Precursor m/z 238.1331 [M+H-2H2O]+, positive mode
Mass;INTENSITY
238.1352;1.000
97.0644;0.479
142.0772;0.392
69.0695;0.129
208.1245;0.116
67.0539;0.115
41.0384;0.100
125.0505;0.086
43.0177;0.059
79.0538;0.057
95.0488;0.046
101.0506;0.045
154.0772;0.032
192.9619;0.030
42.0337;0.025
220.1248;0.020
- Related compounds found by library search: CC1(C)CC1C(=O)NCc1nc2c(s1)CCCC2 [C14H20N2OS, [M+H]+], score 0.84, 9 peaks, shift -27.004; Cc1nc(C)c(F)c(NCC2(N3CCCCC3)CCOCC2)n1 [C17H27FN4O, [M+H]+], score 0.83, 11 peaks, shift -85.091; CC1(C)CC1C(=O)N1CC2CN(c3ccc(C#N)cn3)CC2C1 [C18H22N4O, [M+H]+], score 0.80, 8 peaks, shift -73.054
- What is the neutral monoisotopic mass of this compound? 273.1477
- Which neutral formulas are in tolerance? C10H20ClN7 (+0.3 ppm), C12H23ClF3N (-0.6 ppm), C15H19N3O2 (-2.8 ppm), C7H21ClFN7O (-3.9 ppm); 6 CHNOPSFCl formulas within 5 ppm
- Identify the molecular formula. C15H19N3O2
- State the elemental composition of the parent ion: C15H16N3+
- Connectivity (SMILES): COCC(C)C(=O)NCc1ccccc1-n1ccnc1
- MS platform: Orbitrap ID-X
- Energy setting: NCE 20/30/60 merged
